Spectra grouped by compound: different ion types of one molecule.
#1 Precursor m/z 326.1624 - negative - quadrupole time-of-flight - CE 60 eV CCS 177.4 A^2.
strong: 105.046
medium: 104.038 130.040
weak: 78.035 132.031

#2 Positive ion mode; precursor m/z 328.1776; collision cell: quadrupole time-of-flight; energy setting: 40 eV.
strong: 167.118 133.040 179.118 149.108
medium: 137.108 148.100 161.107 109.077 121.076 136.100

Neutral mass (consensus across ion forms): 327.1697 from 326.1624 as [M-H]-; 327.1703 from 328.1776 as [M+H]+
- Formula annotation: C17H21N5O2
- Assign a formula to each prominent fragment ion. from the [M+H]+ precursor, 179.118 C10H15N2O+, 167.118 C9H15N2O+, 149.108 C9H13N2+, 137.108 C8H13N2+, 133.040 C7H5N2O+
- Give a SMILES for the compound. c1cn(CC)c(C2OCCC2CNC(=O)c2cc(C#N)[nH]c2C)n1
